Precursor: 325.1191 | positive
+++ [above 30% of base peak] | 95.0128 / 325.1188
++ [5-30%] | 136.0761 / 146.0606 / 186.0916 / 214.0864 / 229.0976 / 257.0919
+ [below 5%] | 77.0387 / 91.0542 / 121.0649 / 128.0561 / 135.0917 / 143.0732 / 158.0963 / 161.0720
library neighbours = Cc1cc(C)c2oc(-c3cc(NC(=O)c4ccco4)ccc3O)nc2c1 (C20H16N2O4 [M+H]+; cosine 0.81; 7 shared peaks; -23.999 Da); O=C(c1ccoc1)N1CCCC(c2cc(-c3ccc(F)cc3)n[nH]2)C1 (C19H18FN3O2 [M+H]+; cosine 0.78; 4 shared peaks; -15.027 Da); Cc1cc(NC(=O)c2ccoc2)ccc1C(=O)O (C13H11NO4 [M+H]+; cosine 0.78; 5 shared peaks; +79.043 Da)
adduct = [M+H]+
formula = C18H16N2O4
name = N-[4-(furan-2-amido)-2,5-dimethylphenyl]furan-2-carboxamide
smiles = Cc1cc(NC(=O)c2ccco2)c(C)cc1NC(=O)c1ccco1
instrument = Bruker timsTOF Pro 2
collision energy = stepped 20/40/60 eV
ccs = 181.6
